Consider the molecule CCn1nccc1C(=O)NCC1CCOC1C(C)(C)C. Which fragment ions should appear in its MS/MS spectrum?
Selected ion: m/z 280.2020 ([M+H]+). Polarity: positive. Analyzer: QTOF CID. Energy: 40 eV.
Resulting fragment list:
95.0246(100) = C4H3N2O+,123.0561(21) = C6H7N2O+
124.0517(11) = C5H6N3O+,81.0698(4) = C6H9+
140.1440(3) = C9H18N+,97.0768(2) = C5H9N2+
